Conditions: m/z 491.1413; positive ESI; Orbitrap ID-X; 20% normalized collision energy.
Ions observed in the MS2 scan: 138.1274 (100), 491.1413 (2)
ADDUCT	[M+H]+
NEUTRAL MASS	490.1339
FORMULA	C24H25Cl2FN4O2
RDBE	13
SMILES	COc1cc2c(Nc3ccc(Cl)c(Cl)c3F)ncnc2cc1OCC1CC2CN(C)CC2C1
NAME	Tesevatinib
